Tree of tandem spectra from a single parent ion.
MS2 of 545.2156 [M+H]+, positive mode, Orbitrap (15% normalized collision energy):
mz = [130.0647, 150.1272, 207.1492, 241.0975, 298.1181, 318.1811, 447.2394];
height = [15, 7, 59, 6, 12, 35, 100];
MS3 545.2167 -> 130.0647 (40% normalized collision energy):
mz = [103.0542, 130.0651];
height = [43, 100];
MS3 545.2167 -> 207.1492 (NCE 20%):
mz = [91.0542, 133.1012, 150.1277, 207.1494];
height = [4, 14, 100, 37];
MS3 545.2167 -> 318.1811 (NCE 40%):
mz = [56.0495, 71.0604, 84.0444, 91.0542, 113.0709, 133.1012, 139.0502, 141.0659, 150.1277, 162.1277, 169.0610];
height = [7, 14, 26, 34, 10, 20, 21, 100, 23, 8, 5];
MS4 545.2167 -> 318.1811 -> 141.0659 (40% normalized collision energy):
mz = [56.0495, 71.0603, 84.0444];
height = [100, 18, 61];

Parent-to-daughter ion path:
C26H34N4O7P+ -(C17H26N3O7P)-> C9H8N+
C26H34N4O7P+ -(C14H15N2O6P)-> C12H19N2O+
C26H34N4O7P+ -(C9H10NO4P)-> C17H24N3O3+ -(C11H15NO)-> C6H9N2O2+
Question: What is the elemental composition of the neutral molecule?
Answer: C26H33N4O7P
Question: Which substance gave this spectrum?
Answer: BRCA1-IN-2
Question: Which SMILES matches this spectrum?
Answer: O=C(CNC(=O)C(COP(=O)(O)O)NC(=O)CCc1c[nH]c2ccccc12)NCCCCc1ccccc1
